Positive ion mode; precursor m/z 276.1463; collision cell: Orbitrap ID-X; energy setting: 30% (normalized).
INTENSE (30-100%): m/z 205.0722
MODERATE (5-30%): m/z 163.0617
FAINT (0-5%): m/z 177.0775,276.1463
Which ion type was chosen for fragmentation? [M+H]+
What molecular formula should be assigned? C13H17N5O2
Elucidated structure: COc1ccc2nnc(CCC(=O)N3CCCC3)n2n1
